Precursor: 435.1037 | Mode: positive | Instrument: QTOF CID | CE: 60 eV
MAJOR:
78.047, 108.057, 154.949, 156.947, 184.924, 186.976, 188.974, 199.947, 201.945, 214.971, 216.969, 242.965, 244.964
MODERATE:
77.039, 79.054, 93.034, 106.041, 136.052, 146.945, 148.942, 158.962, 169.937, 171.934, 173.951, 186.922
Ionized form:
[M+H]+
Neutral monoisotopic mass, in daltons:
434.0954
What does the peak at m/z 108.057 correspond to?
C5H6N3+
Seeing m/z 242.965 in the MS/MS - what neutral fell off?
C10H16N4
Which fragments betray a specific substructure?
77.039 = phenyl
Which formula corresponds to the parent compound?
C19H23BrN4O3
Degrees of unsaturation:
10
What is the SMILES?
COc1cc(C(=O)N2CCC(c3n[nH]c(C4CC4)n3)CC2)cc(OC)c1Br
